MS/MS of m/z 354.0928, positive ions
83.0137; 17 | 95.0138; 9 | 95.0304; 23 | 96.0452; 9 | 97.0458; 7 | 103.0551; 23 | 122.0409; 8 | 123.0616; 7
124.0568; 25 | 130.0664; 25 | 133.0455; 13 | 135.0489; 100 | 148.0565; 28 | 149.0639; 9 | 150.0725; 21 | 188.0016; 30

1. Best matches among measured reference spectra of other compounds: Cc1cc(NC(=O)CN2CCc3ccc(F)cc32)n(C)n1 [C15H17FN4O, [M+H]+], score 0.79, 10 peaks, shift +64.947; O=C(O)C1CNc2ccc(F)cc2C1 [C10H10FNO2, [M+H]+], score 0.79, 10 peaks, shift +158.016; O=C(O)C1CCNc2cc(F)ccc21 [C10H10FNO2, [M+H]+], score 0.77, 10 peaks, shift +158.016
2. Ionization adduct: [M+H]+
3. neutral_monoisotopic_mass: 353.0846
4. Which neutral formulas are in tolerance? C15H22ClF2NS2 (+1.4 ppm), C13H10F3N7O2 (+2.0 ppm), C15H16FN3O4S (+2.7 ppm), C10H14ClF6N5 (+3.8 ppm), C12H17F6NO2S (-8.2 ppm); 104 CHNOPSFCl formulas within 10 ppm
5. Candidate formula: C15H16FN3O4S
6. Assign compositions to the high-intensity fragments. 188.0016 C6H6NO4S+; 150.0725 C9H9FN+; 148.0565 C9H7FN+; 133.0455 C9H6F+; 124.0568 C7H7FN+; 123.0616 C8H8F+; 122.0409 C7H5FN+; 95.0304 C6H4F+
7. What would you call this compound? 4-{3-[(4-fluorophenyl)amino]azetidine-1-carbonyl}-N-methylfuran-2-sulfonamide
8. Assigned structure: CNS(=O)(=O)c1cc(C(=O)N2CC(Nc3ccc(F)cc3)C2)co1
9. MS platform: Bruker timsTOF Pro 2
10. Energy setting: 60 eV
11. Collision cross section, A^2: 188.8
